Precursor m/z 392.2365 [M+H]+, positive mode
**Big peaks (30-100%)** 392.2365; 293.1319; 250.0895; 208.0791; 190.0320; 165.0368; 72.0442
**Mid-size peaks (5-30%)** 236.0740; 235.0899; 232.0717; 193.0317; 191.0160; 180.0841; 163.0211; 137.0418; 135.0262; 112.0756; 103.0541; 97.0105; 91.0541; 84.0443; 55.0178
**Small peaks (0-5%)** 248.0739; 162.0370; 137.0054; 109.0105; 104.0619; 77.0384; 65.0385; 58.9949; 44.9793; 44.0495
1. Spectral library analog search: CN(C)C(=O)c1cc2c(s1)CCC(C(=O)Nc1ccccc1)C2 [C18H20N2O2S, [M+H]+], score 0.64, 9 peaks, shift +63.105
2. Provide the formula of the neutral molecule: C21H33N3O2S
3. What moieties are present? amide; tertiary amine; piperidine; thiophene
4. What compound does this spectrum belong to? N2,N2-DIMETHYL-N5-[3-(4-METHYLPIPERIDIN-1-YL)PROPYL]-4,5,6,7-TETRAHYDRO-1-BENZOTHIOPHENE-2,5-DICARBOXAMIDE
5. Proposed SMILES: CC1CCN(CCCNC(=O)C2CCc3sc(C(=O)N(C)C)cc3C2)CC1
6. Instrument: Orbitrap ID-X, MSn scans merged into one pseudo-MS2
7. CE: stepped or merged NCE 20/40/45/60
